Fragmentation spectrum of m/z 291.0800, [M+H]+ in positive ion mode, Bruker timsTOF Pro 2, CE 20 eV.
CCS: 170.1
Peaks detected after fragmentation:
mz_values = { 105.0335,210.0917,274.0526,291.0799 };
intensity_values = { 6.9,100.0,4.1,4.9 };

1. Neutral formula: C14H14N2O3S
2. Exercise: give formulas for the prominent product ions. 274.0526 C14H12NO3S+, 210.0917 C14H12NO+, 105.0335 C7H5O+
3. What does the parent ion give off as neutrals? H3N (ammonia) to 274.0526
4. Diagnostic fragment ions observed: 105.0335 = benzoyl
5. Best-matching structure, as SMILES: Cc1ccc(NC(=O)c2ccccc2)cc1S(N)(=O)=O
